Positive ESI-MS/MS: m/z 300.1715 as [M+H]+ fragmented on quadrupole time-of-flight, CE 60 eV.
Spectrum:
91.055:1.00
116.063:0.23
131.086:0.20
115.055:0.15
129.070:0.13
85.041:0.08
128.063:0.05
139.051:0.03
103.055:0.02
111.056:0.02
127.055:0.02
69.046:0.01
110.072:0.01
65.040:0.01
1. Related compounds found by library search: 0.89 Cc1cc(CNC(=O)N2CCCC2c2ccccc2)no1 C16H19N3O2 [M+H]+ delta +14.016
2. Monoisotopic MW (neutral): 299.1634
3. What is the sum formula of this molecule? C17H21N3O2
4. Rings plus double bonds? 9
5. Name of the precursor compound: N-methyl-3-(5-methyl-1,3,4-oxadiazol-2-yl)-N-(1,2,3,4-tetrahydronaphthalen-2-yl)propanamide
6. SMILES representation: Cc1nnc(CCC(=O)N(C)C2CCc3ccccc3C2)o1
